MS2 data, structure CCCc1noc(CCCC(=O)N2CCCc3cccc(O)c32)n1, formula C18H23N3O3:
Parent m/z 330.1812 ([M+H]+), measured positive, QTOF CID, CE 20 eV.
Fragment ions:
BEGIN PEAKS
mz:85.077 ab:3 C4H9N2+
mz:86.061 ab:5 C4H8NO+
mz:139.051 ab:23 C6H7N2O2+
mz:139.087 ab:3 C7H11N2O+
mz:150.092 ab:16 C9H12NO+
mz:181.098 ab:100 C9H13N2O2+
mz:312.172 ab:24 C18H22N3O2+
mz:330.182 ab:11 C18H24N3O3+
END PEAKS
Collision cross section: 179.9
